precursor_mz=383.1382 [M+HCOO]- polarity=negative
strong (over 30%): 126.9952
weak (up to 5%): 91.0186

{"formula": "C17H23ClN2O3", "fragments": "126.9952 C6H4ClO-", "smiles": "CC(C)C(=O)N1CCCC1C(=O)NCCOc1ccc(Cl)cc1", "instrument": "Bruker timsTOF Pro 2", "collision_energy": "60 eV", "ccs": "193.7"}
